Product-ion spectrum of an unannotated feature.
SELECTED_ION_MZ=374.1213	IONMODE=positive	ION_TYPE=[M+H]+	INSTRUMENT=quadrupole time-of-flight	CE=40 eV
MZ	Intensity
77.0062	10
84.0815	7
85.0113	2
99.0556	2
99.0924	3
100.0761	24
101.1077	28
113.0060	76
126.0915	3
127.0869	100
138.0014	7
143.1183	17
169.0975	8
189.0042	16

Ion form [M+H]+; neutral M computed as 374.1213 - 1.0073 = 373.1140.
Got 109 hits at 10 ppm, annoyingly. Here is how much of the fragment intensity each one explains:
C12H24FN3O5S2 -0.3 ppm, 91%
C10H18F3N7O3S -1.0 ppm, 94%
C13H17F2N7O2S +2.1 ppm, 94%
C11H22F2N5O3PS -2.4 ppm, 94%
C15H23N3O4S2 +2.7 ppm, 94%
Rather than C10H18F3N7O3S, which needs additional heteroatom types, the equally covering C15H23N3O4S2 is selected (+2.7 ppm, RDBE 6).
Breaking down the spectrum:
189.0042 C7H9O2S2+, loss of C8H15N3O2
169.0975 C8H13N2O2+, loss of C7H11NO2S2
143.1183 C7H15N2O+, loss of C8H9NO3S2
127.0869 C6H11N2O+, loss of C9H13NO3S2
101.1077 C5H13N2+, loss of C10H11NO4S2
100.0761 C5H10NO+, loss of C10H14N2O3S2
77.0062 C2H5OS+, loss of C13H19N3O3S
Fragment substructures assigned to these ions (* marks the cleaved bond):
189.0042 *Cc1ccc(S(=O)(=O)CC)s1
169.0975 *C(=O)N1CCCN(C(C)=O)CC1
143.1183 *N1CCCN(C(C)=O)CC1
101.1077 *N1CCCN(*)CC1
Output: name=4-acetyl-N-{[5-(ethanesulfonyl)thiophen-2-yl]methyl}-1,4-diazepane-1-carboxamide; formula=C15H23N3O4S2; smiles=CCS(=O)(=O)c1ccc(CNC(=O)N2CCCN(C(C)=O)CC2)s1
